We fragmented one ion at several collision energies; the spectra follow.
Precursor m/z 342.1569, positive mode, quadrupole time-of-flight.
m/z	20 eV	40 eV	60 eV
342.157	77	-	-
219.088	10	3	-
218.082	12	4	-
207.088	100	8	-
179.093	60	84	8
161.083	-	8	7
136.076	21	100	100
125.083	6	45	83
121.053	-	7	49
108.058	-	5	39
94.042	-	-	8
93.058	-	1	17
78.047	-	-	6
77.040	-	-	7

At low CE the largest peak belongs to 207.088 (C9H11N4O2+); by high CE, 136.076 (C8H10NO+) is largest.
ADDUCT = [M+H]+
FORMULA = C17H19N5O3
SMILES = COc1ccc(N2CC(C(=O)Nc3nncn3C3CC3)CC2=O)cc1
